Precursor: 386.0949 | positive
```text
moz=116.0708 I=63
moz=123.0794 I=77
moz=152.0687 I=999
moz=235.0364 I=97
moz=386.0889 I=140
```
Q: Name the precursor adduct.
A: [M+Na]+
Q: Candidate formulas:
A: C17H18FN3O3S (+1.1 ppm), C12H13F4N7O2 (-2.8 ppm), C20H14F5N (+2.9 ppm), C17H21ClF3NS (+5.9 ppm), C11H18ClF4N5O2 (-7.8 ppm); 105 CHNOPSFCl formulas within 10 ppm
Q: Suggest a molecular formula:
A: C17H18FN3O3S
Q: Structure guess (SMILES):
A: O=C(O)C1CCCN(C(=O)Nc2ncc(Cc3ccc(F)cc3)s2)C1
Q: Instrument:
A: Bruker timsTOF Pro 2
Q: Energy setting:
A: 20/40/60 eV combined
Q: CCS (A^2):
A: 193.9
